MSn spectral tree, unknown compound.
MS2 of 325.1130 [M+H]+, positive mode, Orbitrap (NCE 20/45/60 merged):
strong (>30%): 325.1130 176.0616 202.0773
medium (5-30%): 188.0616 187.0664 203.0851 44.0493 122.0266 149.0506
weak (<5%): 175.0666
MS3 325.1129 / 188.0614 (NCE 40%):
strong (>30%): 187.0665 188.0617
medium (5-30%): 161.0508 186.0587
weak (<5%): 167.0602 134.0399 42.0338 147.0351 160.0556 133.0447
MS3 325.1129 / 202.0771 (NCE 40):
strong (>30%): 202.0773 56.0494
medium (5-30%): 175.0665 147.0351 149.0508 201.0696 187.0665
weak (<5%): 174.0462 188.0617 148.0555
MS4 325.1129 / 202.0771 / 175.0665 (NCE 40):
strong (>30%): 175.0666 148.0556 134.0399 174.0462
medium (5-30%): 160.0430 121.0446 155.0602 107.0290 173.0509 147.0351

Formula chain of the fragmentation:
C14H18FN4O2S+, minus C4H11NO2S gives C10H7FN3+
C14H18FN4O2S+, minus C3H9NO2S gives C11H9FN3+, minus CHN gives C10H8FN2+
Q: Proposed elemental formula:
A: C14H17FN4O2S
Q: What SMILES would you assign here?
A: O=S(C)(=O)N(C)CC1CN(c2ncnc3cc(F)ccc23)C1
Q: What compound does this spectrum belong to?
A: N-{[1-(7-fluoroquinazolin-4-yl)azetidin-3-yl]methyl}-N-methylmethanesulfonamide
